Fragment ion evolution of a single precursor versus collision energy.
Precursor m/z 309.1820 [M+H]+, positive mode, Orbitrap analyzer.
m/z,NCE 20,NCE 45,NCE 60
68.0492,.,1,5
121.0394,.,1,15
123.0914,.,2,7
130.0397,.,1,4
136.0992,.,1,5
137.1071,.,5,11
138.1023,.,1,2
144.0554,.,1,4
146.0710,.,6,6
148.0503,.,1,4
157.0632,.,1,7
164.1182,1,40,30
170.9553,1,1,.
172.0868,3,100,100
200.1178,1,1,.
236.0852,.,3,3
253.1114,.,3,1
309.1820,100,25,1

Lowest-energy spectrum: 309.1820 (C17H21N6+) on top. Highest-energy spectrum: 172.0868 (C10H10N3+) on top.
1. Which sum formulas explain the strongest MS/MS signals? 172.0868 C10H10N3+; 164.1182 C9H14N3+
2. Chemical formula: C17H20N6
3. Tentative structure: CCc1cc(N2CCN(c3cc(C#N)ccn3)CC2)nc(C)n1
